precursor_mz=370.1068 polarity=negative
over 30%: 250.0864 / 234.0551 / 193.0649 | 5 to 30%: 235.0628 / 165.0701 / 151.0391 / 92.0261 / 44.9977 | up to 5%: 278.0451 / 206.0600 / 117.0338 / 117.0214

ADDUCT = [M-H]-
NEUTRAL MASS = 371.1158
FORMULA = C23H17NO4
RDBE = 16
CLASS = Isoflavonoids
SMILES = COc1cccc(C(=O)Nc2oc3ccccc3c(=O)c2-c2ccccc2)c1
INSTRUMENT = Orbitrap ID-X
COLLISION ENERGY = NCE 60%
